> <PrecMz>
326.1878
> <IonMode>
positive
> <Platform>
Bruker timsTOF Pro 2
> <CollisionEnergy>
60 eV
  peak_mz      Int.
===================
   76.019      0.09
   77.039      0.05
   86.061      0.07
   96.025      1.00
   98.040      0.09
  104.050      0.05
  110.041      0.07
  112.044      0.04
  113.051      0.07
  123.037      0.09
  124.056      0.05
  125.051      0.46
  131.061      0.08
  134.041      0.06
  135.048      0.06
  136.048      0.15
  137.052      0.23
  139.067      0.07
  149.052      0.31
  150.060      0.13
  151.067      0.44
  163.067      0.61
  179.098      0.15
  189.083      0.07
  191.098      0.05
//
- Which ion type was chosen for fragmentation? [M+H]+
- So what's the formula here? C16H24FN3O3
- Can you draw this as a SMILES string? c1(F)ccc(N2CC(COCC(=O)N(C)C)OC(C)(C)C2)nc1
